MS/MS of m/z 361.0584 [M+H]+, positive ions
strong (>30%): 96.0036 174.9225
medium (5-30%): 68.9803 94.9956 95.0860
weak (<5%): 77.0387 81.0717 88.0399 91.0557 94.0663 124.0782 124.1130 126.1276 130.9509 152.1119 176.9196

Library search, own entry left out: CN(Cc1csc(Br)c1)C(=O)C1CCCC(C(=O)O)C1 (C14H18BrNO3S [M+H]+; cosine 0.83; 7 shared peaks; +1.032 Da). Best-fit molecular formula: C14H21BrN2O2S. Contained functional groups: alcohol, urea, thiophene, aryl bromide. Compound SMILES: CN(CC1CCCCC1O)C(=O)NCc1ccc(Br)s1. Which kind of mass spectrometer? Bruker timsTOF Pro 2. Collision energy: 60 eV. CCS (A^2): 175.5.
